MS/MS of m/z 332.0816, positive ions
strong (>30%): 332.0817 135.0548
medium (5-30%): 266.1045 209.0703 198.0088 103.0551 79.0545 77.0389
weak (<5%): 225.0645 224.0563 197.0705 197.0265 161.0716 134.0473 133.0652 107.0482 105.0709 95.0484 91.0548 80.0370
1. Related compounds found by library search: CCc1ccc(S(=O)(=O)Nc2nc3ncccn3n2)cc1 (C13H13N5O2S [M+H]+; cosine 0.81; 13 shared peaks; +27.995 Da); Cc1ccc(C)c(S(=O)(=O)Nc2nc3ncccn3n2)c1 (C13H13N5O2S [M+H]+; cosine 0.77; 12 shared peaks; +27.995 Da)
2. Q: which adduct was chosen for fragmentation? [M+H]+
3. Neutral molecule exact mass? 331.0739
4. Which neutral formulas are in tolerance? C10H16ClF2N3O5 (-1.0 ppm), C8H12F3N5O6 (+1.1 ppm), C14H13N5O3S (+1.2 ppm), C13H18ClN3O3S (-4.3 ppm), C13H18Cl2F3NO (+7.8 ppm); 77 CHNOPSFCl formulas within 10 ppm
5. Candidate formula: C14H13N5O3S
6. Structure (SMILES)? O=S(=O)(Nc1nc2ncccn2n1)c1ccc(OC2CC2)cc1
7. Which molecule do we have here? 4-cyclopropoxy-N-{[1,2,4]triazolo[1,5-a]pyrimidin-2-yl}benzene-1-sulfonamide
8. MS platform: Bruker timsTOF Pro 2
9. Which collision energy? stepped 20/40/60 eV
10. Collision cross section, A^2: 178.3
